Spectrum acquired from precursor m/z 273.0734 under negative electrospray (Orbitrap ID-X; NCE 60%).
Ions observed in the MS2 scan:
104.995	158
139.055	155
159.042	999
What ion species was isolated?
[M-H]-
Anyone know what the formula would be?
C13H13F3O3
Resolved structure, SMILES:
O=C(O)C1(Cc2ccc(C(F)(F)F)cc2)CCOC1
